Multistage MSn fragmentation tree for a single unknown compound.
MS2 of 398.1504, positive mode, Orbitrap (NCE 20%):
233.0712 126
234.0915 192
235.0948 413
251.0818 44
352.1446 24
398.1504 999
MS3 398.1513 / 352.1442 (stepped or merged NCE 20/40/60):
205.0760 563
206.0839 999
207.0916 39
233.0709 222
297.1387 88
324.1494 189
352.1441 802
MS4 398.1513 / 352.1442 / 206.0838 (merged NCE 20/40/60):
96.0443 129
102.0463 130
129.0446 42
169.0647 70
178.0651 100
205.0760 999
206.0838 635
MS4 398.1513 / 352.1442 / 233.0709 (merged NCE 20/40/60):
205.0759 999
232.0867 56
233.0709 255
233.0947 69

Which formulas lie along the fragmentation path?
C24H20N3O3+, minus CH2O2 gives C23H18N3O+, minus C9H8NO gives C14H10N2+
C24H20N3O3+, minus CH2O2 gives C23H18N3O+, minus C8H9N gives C15H9N2O+
{"adduct": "[M+H]+", "formula": "C24H19N3O3", "class": "Amino acids, peptides, and analogues", "smiles": "O=C(NC(Cc1ccccc1)C(=O)O)c1cc(-c2ccccn2)nc2ccccc12"}
